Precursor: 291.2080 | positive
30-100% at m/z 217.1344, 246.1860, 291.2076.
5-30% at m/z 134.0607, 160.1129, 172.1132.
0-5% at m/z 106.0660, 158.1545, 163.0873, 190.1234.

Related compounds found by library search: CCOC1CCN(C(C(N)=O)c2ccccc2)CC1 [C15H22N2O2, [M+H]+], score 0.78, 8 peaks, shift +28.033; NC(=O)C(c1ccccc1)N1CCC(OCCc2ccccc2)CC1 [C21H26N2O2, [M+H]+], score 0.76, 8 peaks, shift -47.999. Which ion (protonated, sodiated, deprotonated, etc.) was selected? [M+H]+. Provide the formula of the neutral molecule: C17H26N2O2. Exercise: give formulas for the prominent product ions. 246.1860 C16H24NO+; 217.1344 C13H17N2O+; 172.1132 C12H14N+. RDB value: 6. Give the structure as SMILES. CC(C)COC1CCN(C(C(N)=O)c2ccccc2)CC1. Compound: 2-[4-(2-methylpropoxy)piperidin-1-yl]-2-phenylacetamide. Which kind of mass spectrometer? Bruker timsTOF Pro 2. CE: 20 eV.
